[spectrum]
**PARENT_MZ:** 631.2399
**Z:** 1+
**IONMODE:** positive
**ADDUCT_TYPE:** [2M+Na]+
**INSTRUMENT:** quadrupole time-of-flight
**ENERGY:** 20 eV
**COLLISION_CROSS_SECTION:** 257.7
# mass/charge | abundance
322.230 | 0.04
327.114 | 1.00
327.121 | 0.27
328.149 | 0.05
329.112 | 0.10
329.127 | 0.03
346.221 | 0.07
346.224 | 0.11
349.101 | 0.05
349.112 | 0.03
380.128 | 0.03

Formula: C16H20N2O2S
